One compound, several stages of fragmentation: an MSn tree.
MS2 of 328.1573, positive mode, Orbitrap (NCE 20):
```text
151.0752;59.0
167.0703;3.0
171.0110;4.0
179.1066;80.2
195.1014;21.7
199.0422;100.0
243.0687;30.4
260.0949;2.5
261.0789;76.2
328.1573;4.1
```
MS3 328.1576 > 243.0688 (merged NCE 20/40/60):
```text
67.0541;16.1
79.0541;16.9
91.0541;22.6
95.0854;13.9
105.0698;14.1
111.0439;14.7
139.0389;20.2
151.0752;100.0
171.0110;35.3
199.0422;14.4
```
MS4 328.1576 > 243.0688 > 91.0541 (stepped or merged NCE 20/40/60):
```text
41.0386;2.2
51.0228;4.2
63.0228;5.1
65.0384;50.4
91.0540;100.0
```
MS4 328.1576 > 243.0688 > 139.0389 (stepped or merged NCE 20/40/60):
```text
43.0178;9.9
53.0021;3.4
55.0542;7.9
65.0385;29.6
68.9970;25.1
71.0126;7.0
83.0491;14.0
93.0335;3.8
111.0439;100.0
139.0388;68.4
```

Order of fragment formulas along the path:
C16H26NO4S+ -(C5H11N)-> C11H15O4S+
adduct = [M+H]+
formula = C16H25NO4S
smiles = CCOc1cc(S(=O)(=O)NC2CCCC2)c(OCC)cc1C
